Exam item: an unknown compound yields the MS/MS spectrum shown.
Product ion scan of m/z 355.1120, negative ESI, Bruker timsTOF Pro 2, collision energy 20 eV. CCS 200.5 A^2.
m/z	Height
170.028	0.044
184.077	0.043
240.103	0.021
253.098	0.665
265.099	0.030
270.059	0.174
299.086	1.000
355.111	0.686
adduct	[M-H]-
neutral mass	356.1195
precursor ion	C19H19N2O3S-
fragments	299.086 C16H15N2O2S-, 270.059 C15H12NO2S-, 253.098 C15H13N2O2-
formula	C19H20N2O3S
rdbe	11
groups	amide, thioether, benzene ring
smiles	CCC(=O)N1CSCC1C(=O)Nc1cccc(Oc2ccccc2)c1
